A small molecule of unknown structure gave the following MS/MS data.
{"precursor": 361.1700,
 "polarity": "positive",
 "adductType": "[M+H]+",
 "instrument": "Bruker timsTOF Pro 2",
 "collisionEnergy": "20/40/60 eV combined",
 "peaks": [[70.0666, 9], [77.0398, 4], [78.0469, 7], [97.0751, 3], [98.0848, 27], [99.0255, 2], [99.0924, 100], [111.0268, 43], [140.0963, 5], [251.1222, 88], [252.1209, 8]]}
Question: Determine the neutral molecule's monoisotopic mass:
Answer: 360.1620
Question: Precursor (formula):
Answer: C18H25N4O2S+
Question: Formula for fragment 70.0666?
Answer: C4H8N+
Question: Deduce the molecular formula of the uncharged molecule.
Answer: C18H24N4O2S
Question: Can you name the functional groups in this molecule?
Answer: amide; tertiary amine; piperazine; thiophene
Question: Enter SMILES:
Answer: s1c(C)ccc1CCC(=O)N1CCN(C)C(c2nc(C3CC3)no2)C1
Question: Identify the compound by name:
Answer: 1-[3-(3-cyclopropyl-1,2,4-oxadiazol-5-yl)-4-methylpiperazin-1-yl]-3-(5-methylthiophen-2-yl)propan-1-one
